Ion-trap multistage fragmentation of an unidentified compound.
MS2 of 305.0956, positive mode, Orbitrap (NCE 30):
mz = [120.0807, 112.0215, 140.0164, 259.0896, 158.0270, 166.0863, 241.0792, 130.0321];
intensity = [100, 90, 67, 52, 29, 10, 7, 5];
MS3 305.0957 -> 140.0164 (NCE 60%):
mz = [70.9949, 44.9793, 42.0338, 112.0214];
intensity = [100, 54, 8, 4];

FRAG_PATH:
C15H17N2O3S+ -(C9H11NO2)-> C6H6NOS+
Fragmented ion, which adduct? [M+H]+
Empirical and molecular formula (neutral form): C15H16N2O3S
Structural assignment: Cc1nc(CC(=O)NC(Cc2ccccc2)C(=O)O)cs1
Identify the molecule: EiM08-15093
